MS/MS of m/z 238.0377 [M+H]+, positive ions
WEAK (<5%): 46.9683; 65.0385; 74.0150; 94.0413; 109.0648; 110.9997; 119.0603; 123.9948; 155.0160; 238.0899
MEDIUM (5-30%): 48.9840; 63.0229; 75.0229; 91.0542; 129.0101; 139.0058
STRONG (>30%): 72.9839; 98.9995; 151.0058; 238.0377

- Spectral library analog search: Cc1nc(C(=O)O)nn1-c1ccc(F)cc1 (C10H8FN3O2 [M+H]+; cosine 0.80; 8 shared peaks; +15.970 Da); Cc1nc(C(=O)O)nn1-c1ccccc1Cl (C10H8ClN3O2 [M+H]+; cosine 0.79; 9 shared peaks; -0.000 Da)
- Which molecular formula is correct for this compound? C10H8ClN3O2
- Formula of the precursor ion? C10H9ClN3O2+
- For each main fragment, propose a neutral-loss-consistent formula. 75.0229 C6H3+
- Give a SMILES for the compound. Cc1nc(C(=O)O)nn1-c1ccc(Cl)cc1
- MS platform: Orbitrap ID-X, MSn scans merged into one pseudo-MS2
- CE: merged NCE 20/40/45/60
